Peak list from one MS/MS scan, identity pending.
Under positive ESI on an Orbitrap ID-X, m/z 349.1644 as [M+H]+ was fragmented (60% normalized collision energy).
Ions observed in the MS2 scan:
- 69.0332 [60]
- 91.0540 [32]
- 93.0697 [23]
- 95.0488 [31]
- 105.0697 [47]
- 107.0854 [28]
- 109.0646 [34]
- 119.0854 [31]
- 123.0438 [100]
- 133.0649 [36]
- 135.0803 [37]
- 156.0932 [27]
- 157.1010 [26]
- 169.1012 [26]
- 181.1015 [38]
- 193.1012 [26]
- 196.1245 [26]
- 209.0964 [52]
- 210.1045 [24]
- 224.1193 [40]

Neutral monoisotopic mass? 348.1573. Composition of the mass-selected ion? C19H25O6+. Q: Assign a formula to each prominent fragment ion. 224.1193 C16H16O+; 209.0964 C15H13O+; 135.0803 C9H11O+; 133.0649 C9H9O+; 123.0438 C7H7O2+; 109.0646 C7H9O+; 105.0697 C8H9+; 69.0332 C4H5O+. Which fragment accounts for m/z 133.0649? C9H9O+. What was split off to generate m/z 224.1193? C3H9O5. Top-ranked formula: C19H24O6. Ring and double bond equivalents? 8. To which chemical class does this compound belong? Steroid lactones. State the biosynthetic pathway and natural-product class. Terpenoids > Triterpenoids. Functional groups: lactone, ketone, alcohol. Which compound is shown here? Eurycomalactone. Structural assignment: CC1=CC(=O)C(O)C2(C)C1CC(=O)C1(C)C3C(=O)OC(C3C)C(O)C12.
